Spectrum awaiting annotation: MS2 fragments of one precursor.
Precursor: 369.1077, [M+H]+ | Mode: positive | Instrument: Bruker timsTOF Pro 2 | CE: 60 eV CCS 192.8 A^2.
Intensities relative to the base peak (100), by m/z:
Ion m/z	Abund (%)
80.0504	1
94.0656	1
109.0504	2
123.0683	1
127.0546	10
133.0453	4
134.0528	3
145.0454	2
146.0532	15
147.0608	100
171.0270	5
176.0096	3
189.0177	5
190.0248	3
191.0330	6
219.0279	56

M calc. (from [M+H]+): 369.1077 - 1.0073 = 368.1004 Da
formula_candidates=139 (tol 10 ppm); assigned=C20H17FN2O2S; error=+2.6 ppm; rdbe=13
Identify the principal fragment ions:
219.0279 C12H8FOS+, loss of C8H10N2O
191.0330 C11H8FS+, loss of C9H10N2O2
190.0248 C11H7FS+, loss of C9H11N2O2
189.0177 C11H6FS+, loss of C9H12N2O2
176.0096 C10H5FS+, loss of C10H13N2O2
Cleaved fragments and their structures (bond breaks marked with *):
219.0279 *C(=O)c1cc(-c2ccc(F)cc2)c(C)s1
191.0330 *c1cc(-c2ccc(F)cc2)c(C)s1
190.0248 *c1cc(-c2ccc(F)cc2)c(C)s1
189.0177 *c1cc(-c2ccc(F)cc2)c(C)s1
ID: Cc1cnc2c(c1)N(C(=O)c1cc(-c3ccc(F)cc3)c(C)s1)CCO2  FORMULA: C20H17FN2O2S
